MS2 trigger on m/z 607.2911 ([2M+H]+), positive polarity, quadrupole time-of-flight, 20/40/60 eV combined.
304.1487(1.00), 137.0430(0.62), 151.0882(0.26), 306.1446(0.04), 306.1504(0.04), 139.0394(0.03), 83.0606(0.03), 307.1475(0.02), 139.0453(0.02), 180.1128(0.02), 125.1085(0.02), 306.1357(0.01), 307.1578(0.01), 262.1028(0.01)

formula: C16H21N3OS
precursor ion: C32H43N6O2S2+
fragments: 304.1487 C16H22N3OS+; 151.0882 C8H11N2O+; 137.0430 C8H9S+
smiles: CSc1ccc(CNC(=O)c2c(C)n[nH]c2C(C)C)cc1
